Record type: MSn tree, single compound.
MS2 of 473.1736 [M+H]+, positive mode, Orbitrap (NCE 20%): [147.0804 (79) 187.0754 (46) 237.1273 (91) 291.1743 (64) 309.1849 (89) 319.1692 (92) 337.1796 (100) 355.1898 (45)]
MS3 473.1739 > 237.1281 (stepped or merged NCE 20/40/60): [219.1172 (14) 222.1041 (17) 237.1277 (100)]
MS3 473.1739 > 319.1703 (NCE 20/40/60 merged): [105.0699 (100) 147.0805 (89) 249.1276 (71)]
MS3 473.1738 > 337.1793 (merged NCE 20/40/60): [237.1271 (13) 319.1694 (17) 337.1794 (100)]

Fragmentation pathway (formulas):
C22H31FO8P+ -(C8H13O6P)-> C14H18FO2+
C22H31FO8P+ -(C3H7O5P)-> C19H24FO3+
C22H31FO8P+ -(FH6O5P)-> C22H25O3+
FORMULA	C22H30FO8P
CLASS	Pregnane steroids
SMILES	O(CC(=O)C1(O)C(C)CC2C3CCC4=CC(=O)C=CC4(C)C3(F)C(O)CC21C)P(=O)(O)O
